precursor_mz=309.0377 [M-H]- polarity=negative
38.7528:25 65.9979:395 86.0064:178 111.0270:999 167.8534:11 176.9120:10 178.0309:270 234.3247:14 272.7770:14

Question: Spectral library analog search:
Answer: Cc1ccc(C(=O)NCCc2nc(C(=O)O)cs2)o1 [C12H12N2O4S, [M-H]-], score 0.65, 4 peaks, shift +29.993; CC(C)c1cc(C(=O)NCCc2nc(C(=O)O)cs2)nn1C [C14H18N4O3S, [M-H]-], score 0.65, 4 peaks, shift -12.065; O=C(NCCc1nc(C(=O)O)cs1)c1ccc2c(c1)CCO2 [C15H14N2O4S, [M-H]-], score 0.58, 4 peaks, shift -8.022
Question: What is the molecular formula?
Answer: C13H14N2O3S2
Question: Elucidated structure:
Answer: CCc1ccc(C(=O)NCCc2nc(C(=O)O)cs2)s1
Question: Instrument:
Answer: Bruker timsTOF Pro 2
Question: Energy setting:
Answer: 60 eV
Question: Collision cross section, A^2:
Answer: 195.9
